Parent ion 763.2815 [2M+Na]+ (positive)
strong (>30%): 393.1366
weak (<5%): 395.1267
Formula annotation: C19H22N4O2S
MS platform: Bruker timsTOF Pro 2
Which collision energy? 40 eV
CCS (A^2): 273.0
